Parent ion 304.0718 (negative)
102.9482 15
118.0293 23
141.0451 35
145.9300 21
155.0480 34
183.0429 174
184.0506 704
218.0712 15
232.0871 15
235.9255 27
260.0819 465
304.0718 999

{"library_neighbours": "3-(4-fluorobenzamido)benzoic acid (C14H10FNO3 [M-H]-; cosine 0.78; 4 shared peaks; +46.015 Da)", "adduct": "[M-H]-", "candidate_formulas": "C11H12N7O2P (+0.2 ppm), C9H12F5N3O3 (-2.6 ppm), C17H11N3O3 (-3.2 ppm), C11H16ClN3O5 (+4.0 ppm), C10H16N3O6P (+4.6 ppm); 31 CHNOPSFCl formulas within 5 ppm", "formula": "C17H11N3O3", "rdbe": "14", "groups": "carboxylic acid, aniline nitrogen, benzene ring, furan, pyrimidine", "smiles": "O=C(O)c1cccc(Nc2ncnc3c2oc2ccccc23)c1", "instrument": "Orbitrap ID-X", "collision_energy": "merged NCE 20/45/60"}
